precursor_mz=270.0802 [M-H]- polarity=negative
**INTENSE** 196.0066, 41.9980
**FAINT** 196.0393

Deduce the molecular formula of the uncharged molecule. C12H17NO4S
Assign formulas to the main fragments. 196.0066 C8H6NO3S-; 41.9980 CNO-
Which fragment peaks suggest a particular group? 41.9980 = cyanate
Resolved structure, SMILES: CC(C)(C)OC(=O)NC(CC(=O)O)c1ccsc1
Which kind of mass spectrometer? Orbitrap ID-X
CE: NCE 15
